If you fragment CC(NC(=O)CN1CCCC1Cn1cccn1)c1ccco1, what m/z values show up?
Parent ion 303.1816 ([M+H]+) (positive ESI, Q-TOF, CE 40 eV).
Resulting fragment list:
STRONG [30-100%]	95.0493 [C6H7O+]	96.0809 [C6H10N+]
MEDIUM [5-30%]	141.1026 [C7H13N2O+]	67.0543 [C5H7+]	164.1187 [C9H14N3+]
WEAK [0-5%]	84.0810 [C5H10N+]	87.0551 [C3H7N2O+]
CCS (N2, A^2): 172.2
